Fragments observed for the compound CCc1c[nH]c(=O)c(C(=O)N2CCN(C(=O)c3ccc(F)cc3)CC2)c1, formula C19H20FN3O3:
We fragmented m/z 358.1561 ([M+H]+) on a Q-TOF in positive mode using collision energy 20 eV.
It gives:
strong (>30%): 358.157 150.056
medium (5-30%): 209.109 123.025
CCS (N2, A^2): 183.2
